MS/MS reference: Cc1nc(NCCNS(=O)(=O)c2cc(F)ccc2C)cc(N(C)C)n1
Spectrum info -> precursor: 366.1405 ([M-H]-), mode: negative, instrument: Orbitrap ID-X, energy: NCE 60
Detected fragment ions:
high (over 30%): 124.0561, 151.0981, 188.0177
mid (5 to 30%): 41.9980, 79.9806 [H2NO2S-], 194.1403 [C9H16N5-]
low (up to 5%): 125.0401, 136.0747, 173.0070
